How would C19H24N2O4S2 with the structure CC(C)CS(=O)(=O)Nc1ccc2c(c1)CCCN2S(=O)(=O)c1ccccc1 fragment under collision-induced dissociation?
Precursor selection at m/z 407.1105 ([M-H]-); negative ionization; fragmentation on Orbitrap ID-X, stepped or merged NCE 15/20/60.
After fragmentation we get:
strong (>30%): 141.0011
medium (5-30%): 265.1017 63.9619
weak (<5%): 144.0687 93.0340
